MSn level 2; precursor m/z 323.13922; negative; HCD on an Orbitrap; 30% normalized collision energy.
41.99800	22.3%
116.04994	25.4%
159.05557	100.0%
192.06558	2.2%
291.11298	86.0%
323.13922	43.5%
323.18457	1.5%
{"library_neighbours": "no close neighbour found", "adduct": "[M-H]-", "neutral_mass": "324.1474", "formula": "C19H20N2O3", "rdbe": "11", "smiles": "COc1cccc(C(CNC(=O)c2cc3ccccc3[nH]2)OC)c1"}
